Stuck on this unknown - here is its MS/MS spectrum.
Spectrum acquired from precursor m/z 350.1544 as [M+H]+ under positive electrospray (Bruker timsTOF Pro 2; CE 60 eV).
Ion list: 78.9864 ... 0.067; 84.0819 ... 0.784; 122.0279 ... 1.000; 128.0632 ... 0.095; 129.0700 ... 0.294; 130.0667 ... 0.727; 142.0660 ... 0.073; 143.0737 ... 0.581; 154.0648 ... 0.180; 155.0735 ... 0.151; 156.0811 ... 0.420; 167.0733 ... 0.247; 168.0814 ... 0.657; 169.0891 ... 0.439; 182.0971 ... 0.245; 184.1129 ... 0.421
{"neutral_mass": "349.1460", "precursor_ion": "C17H24N3O3S+", "fragments": "130.0667 C9H8N+; 122.0279 C3H8NO2S+; 84.0819 C5H10N+", "diagnostic_ions": "84.0819 = tetrahydropyridinium (piperidine type)", "formula": "C17H23N3O3S", "rdbe": "8", "groups": "amide; sulfonamide; benzene ring; indole; piperidine", "smiles": "CN(CC(=O)N1CCCCC1c1cc2ccccc2[nH]1)S(C)(=O)=O"}
